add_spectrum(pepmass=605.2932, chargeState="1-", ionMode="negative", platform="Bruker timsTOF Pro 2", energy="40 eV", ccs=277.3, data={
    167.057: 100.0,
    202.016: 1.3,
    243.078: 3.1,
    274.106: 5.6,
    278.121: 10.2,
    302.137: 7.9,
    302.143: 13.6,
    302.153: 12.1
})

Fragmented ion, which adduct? [2M-H]-. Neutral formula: C12H19F2N5O2. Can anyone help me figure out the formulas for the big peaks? 302.143 C12H18F2N5O2-, 167.057 C6H7N4O2-. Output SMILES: COCc1nnc(CNC(=O)N2CCC(F)(F)C(C)C2)[nH]1. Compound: 4,4-difluoro-N-{[5-(methoxymethyl)-4H-1,2,4-triazol-3-yl]methyl}-3-methylpiperidine-1-carboxamide.
